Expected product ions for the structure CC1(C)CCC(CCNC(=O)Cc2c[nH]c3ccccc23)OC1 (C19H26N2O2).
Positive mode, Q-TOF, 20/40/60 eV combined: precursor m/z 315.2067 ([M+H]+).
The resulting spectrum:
BIG PEAKS: 130.0659 [C9H8N+], 315.2071 [C19H27N2O2+]. MID-SIZE PEAKS: 81.0701 [C6H9+], 158.1547 [C9H20NO+]. SMALL PEAKS: 71.0493 [C4H7O+], 77.0389 [C6H5+], 103.0550, 123.1177 [C9H15+], 141.1279 [C9H17O+], 175.0875 [C10H11N2O+], 187.0869 [C11H11N2O+], 297.1960 [C19H25N2O+].
